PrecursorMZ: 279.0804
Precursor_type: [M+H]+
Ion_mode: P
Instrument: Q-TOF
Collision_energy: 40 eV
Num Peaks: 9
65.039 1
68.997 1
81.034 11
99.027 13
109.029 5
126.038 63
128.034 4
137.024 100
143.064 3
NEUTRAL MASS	278.0725
PRECURSOR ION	C13H15N2O3S+
FRAGMENTS	137.024 C7H5O3+, 126.038 C6H8NS+, 81.034 C5H5O+
FORMULA	C13H14N2O3S
SMILES	CCc1cnc(CNC(=O)c2ccc(O)cc2O)s1
